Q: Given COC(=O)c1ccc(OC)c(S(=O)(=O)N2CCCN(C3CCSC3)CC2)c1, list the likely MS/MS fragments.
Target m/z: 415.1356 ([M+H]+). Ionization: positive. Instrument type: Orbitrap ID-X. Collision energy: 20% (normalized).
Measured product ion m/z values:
[
* 87.0257 269
* 308.0594 29
* 329.1163 160
* 415.1354 1000
]
